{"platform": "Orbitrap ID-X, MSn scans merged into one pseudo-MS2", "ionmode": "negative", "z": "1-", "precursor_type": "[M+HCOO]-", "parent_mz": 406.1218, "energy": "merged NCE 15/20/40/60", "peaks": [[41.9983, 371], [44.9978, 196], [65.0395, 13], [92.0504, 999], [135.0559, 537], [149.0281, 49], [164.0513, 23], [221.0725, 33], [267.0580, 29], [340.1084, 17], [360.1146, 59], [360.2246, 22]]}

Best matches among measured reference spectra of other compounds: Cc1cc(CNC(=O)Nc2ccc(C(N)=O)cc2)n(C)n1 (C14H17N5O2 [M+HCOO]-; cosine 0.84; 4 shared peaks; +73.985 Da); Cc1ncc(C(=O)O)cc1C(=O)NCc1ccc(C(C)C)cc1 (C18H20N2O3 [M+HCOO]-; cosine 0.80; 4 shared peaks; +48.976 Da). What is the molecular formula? C18H17F2N3O3. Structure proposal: COc1cc(F)c(C2CNC(=O)C2NC(=O)Nc2ccccc2)c(F)c1.
